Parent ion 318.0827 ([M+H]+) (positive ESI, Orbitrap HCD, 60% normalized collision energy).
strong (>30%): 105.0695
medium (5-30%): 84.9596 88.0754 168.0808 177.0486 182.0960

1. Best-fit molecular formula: C13H19NO4S2
2. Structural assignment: S(C)(=O)(=O)C1CCN(S(=O)(=O)Cc2cccc(C)c2)C1
